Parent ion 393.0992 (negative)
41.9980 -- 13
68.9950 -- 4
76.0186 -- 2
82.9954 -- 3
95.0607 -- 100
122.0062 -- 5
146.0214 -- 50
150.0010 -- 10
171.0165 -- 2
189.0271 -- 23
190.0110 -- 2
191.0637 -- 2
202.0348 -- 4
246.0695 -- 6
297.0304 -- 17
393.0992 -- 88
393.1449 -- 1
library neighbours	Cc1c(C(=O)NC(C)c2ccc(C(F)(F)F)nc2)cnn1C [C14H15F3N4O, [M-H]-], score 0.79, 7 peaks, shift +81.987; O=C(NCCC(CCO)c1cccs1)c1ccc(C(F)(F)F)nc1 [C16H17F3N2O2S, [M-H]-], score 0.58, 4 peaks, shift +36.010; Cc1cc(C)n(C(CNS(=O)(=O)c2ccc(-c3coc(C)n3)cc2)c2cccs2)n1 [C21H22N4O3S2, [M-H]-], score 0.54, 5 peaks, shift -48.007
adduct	[M-H]-
formula	C18H17F3N4OS
fragments	246.0695 C12H12N3OS-; 82.9954 C4H3S-; 41.9980 CNO-
diagnostic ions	41.9980 = cyanate
groups	amide; pyridine; thiophene; pyrazole; trifluoromethyl
smiles	Cc1cc(C)n(C(CNC(=O)c2ccc(C(F)(F)F)nc2)c2ccsc2)n1
instrument	Orbitrap ID-X
collision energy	merged NCE 20/30/45/60
